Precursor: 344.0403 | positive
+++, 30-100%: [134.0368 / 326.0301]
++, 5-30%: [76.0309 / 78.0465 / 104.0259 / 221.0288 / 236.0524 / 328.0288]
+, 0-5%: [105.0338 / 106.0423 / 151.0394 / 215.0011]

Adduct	[M+H]+
Formula	C14H11F2NO5S
Precursor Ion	C14H12F2NO5S+
Neutral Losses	H2O (water) to 326.0301
Smiles	c1c(NS(=O)(=O)c2ccc(OC)c(C(=O)O)c2)ccc(F)c1F
Instrument	Bruker timsTOF Pro 2
Collision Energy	20/40/60 eV combined
Ccs	175.4
